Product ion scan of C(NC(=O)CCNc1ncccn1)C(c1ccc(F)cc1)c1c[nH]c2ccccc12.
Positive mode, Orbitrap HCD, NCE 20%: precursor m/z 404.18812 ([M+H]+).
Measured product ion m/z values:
# High, above 30% of base peak
150.06613 [C7H8N3O+]
# Mid, 5-30%
108.05561 [C5H6N3+] 404.18805 [C23H23FN5O+]
# Low, below 5%
192.08189 [C11H11FNO+]
